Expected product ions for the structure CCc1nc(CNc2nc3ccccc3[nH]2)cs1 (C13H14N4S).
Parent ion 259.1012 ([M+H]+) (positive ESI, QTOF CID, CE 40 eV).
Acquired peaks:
70.995 76
126.038 100 C6H8NS+
133.064 4 C7H7N3+
134.071 4 C7H8N3+
146.072 10 C8H8N3+
Collision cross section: 156.6
